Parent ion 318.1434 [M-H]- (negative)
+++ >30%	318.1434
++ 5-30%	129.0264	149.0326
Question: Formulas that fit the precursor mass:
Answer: C14H20F3N3O2 (-0.3 ppm), C19H23ClFN (+1.2 ppm), C9H21ClF3N7 (+2.4 ppm), C16H24ClF2NO (-2.4 ppm), C17H22FN3S (-3.7 ppm); 15 CHNOPSFCl formulas within 5 ppm
Question: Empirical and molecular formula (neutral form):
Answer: C14H20F3N3O2
Question: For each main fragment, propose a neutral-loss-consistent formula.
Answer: 149.0326 C5H4F3N2-; 129.0264 C5H3F2N2-
Question: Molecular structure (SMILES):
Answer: CC1(C)CC(NC(=O)Cn2ccc(C(F)(F)F)n2)C(C)(C)O1
Question: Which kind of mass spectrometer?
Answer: Orbitrap ID-X
Question: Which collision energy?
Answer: NCE 20
